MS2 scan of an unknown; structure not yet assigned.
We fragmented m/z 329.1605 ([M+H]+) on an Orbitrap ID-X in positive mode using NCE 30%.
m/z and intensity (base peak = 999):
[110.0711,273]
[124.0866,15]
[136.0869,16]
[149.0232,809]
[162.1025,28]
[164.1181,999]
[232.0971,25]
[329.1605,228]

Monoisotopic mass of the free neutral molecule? 328.1535. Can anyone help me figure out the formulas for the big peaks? 164.1181 C9H14N3+; 149.0232 C8H5O3+; 110.0711 C5H8N3+. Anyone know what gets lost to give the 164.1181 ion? C8H7NO3. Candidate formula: C17H20N4O3. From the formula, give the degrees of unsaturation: 10. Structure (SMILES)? Cc1cc(N2CCC(NC(=O)c3ccc4c(c3)OCO4)CC2)n[nH]1.
